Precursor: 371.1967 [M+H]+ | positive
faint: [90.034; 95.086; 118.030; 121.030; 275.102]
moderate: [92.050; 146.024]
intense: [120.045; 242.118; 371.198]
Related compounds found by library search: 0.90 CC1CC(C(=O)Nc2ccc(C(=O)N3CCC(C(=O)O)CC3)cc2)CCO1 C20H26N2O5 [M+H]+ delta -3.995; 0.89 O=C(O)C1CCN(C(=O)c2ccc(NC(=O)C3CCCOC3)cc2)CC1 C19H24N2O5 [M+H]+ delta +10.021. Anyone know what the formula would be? C21H26N2O4. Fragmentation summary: 242.118 C15H16NO2+; 146.024 C8H4NO2+; 120.045 C7H6NO+. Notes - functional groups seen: carboxylic acid, amide, benzene ring, piperidine. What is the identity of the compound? 1-{4-[2-(cyclohex-1-en-1-yl)acetamido]benzoyl}piperidine-4-carboxylic acid. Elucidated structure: O=C(CC1=CCCCC1)Nc1ccc(C(=O)N2CCC(C(=O)O)CC2)cc1. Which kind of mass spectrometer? Bruker timsTOF Pro 2. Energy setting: stepped 20/40/60 eV. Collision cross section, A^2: 202.6.
